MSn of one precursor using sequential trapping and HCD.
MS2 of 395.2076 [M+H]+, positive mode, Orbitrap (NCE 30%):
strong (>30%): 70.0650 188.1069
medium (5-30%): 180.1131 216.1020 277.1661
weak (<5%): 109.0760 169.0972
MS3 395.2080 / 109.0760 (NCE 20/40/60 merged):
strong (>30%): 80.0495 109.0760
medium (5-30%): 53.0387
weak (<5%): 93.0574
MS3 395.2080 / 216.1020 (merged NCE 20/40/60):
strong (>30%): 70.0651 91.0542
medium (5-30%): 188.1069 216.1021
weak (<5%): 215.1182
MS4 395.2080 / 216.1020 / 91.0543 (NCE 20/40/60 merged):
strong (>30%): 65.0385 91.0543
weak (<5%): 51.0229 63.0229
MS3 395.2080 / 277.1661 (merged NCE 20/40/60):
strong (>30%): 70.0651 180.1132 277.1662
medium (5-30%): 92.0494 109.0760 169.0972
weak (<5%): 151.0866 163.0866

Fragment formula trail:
C22H27N4O3+, minus C16H18N2O3 gives C6H9N2+
C22H27N4O3+, minus C9H13N3O gives C13H14NO2+, minus C6H7NO2 gives C7H7+
C22H27N4O3+, minus C8H6O gives C14H21N4O2+
Formula	C22H26N4O3
Smiles	O=C(CCNC(=O)C1CCCN1C(=O)Cc1ccccc1)NCc1cccnc1
